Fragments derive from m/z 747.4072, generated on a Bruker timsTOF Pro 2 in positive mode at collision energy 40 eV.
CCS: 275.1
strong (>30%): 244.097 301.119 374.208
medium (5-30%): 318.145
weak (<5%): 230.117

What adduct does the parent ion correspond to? [2M+H]+. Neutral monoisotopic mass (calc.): 373.2002. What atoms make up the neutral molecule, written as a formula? C20H27N3O4. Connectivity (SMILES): CCOc1cc2c(c3[nH]c(C(=O)NCC(=O)NC(C)(C)C)cc13)OC(C)C2.
